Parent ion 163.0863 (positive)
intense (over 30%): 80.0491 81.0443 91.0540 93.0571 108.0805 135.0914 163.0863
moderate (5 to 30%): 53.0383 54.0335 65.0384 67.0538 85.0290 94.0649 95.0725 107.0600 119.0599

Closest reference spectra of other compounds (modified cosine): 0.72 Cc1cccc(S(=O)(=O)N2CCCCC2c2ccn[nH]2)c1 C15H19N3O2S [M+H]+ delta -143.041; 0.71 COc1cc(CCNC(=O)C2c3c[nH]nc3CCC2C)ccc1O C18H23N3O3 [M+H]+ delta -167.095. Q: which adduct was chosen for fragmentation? [M+H-H2O]+. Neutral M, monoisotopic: 180.0899. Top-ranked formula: C9H12N2O2. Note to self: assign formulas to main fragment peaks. 135.0914 C8H11N2+, 93.0571 C6H7N+, 81.0443 C4H5N2+. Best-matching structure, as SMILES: O=C(O)c1n[nH]c2c1CCCCC2. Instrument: Orbitrap ID-X, MSn scans merged into one pseudo-MS2. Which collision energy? NCE 20/40/45/60 merged.
